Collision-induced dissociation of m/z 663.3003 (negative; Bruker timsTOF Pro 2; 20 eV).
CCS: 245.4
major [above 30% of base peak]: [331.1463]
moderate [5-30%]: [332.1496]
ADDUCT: [2M-H]-
NEUTRAL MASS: 332.1536
FORMULA: C18H21FN2O3
FRAGMENTS: 331.1463 C18H20FN2O3-
